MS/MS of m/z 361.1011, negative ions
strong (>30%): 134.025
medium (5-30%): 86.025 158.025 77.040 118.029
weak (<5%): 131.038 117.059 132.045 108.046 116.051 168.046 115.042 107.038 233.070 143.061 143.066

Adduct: [M-H]-
Formula: C18H16F2N2O4
Smiles: O=C(Nc1ccccc1OCC(F)F)c1cccc(N2CCOC2=O)c1
Instrument: Bruker timsTOF Pro 2
Collision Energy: 60 eV
Ccs: 182.8
